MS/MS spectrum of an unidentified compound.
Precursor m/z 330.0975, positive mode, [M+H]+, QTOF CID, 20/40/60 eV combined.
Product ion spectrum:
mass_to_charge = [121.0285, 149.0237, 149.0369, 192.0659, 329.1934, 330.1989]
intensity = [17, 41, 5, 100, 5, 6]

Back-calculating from [M+H]+, 330.0975 - 1.0073 yields a neutral mass of 329.0902 Da.
66 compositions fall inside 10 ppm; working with C17H15NO6 (+0.9 ppm; RDBE 11).
Main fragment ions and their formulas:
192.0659 C10H10NO3+, loss of C7H6O3
149.0237 C8H5O3+, loss of C9H11NO3
121.0285 C7H5O2+, loss of C10H11NO4
Annotated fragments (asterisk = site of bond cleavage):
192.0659 *CCNC(=O)c1ccc(C(=O)O)cc1
149.0237 *C(=O)c1ccc(C(=O)O)cc1
Note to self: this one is O=C(O)c1ccc(C(=O)NCCOc2ccc3c(c2)OCO3)cc1, C17H15NO6.
Other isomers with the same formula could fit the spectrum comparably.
